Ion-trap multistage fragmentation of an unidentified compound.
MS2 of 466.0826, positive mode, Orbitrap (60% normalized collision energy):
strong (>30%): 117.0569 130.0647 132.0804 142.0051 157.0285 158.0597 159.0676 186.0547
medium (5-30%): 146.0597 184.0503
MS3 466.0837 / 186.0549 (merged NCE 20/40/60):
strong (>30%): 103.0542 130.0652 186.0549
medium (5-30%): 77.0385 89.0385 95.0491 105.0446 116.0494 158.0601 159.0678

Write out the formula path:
C20H21ClN3O6S+, minus C9H13ClN2O4S gives C11H8NO2+
adduct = [M+H]+
formula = C20H20ClN3O6S
name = N-(4-{3-[(5-CHLORO-2-METHOXYPHENYL)SULFAMOYL]-4-METHOXYPHENYL}-3-METHYL-1,2-OXAZOL-5-YL)ACETAMIDE
smiles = COc1ccc(Cl)cc1NS(=O)(=O)c1cc(-c2c(C)noc2NC(C)=O)ccc1OC
